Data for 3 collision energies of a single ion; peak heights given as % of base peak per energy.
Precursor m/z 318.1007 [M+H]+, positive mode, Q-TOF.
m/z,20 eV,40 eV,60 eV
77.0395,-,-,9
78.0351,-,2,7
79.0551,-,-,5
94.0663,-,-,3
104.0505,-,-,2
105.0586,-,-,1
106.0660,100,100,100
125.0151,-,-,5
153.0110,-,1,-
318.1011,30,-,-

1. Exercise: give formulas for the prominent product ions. 106.0660 C7H8N+
2. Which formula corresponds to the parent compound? C16H16ClN3O2
3. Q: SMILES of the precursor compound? O=C(NCCc1ccncc1)NC1COc2cccc(Cl)c21
